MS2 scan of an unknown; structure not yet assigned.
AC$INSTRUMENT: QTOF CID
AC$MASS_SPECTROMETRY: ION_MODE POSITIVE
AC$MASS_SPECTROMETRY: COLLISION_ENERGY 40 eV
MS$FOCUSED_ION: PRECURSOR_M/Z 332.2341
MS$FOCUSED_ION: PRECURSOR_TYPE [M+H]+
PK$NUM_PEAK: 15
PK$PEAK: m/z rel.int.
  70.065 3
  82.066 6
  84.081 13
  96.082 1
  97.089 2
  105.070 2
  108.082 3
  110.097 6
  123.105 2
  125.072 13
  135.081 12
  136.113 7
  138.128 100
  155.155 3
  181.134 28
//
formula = C19H29N3O2
smiles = C=C(C)CN1CCC(NC(=O)NCCc2ccc(OC)cc2)CC1
